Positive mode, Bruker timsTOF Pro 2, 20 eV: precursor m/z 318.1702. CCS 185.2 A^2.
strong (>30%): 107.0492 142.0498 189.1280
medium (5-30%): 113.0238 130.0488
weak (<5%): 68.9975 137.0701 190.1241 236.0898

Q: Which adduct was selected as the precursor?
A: [M+H]+
Q: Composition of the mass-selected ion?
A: C18H24NO4+
Q: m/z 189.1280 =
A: C13H17O+
Q: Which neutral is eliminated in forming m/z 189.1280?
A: C5H7NO3
Q: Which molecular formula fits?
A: C18H23NO4
Q: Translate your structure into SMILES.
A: C1CC1(C(=O)O)C(=O)NCc1ccc(OC2CCCCC2)cc1
Q: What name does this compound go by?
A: 1-({[4-(cyclohexyloxy)phenyl]methyl}carbamoyl)cyclopropane-1-carboxylic acid
